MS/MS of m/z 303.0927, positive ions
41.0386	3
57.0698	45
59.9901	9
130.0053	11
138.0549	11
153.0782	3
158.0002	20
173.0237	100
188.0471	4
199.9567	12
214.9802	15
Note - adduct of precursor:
[M+H]+
Monoisotopic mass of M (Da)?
302.0856
What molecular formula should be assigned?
C13H19ClN2O2S
Indicative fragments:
57.0698 = butyl cation
Can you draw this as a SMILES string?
COc1cc(NC(=S)NCC(C)C)c(OC)cc1Cl
Which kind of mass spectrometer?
Orbitrap ID-X
Energy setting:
60% (normalized)
